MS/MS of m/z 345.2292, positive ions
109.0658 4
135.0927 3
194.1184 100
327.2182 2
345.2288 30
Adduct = [M+H]+
Formula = C19H28N4O2
Fragments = 194.1184 C11H16NO2+; 109.0658 C7H9O+
Smiles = Cn1nc(CNC(=O)C2CCCCC2N2CCCC2=O)cc1C1CC1
Instrument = Bruker timsTOF Pro 2
Collision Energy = 20 eV
Ccs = 182.2
